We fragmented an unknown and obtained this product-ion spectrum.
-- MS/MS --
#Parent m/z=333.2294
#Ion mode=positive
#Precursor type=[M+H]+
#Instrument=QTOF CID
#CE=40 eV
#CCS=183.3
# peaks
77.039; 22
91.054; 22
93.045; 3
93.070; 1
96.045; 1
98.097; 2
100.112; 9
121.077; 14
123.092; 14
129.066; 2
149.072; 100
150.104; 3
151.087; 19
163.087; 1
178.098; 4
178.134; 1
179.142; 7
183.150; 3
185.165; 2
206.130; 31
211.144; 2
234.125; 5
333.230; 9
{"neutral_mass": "332.2212", "precursor_ion": "C18H29N4O2+", "fragments": "234.125 C12H16N3O2+, 206.130 C11H16N3O+, 178.098 C9H12N3O+, 151.087 C8H11N2O+, 149.072 C8H9N2O+, 123.092 C7H11N2+, 121.077 C7H9N2+, 100.112 C6H14N+", "formula": "C18H28N4O2", "rdbe": "7", "groups": "amide", "smiles": "CCc1cc(C(=O)N(CC)CC(=O)N2CCCCCC2)c(C)nn1"}
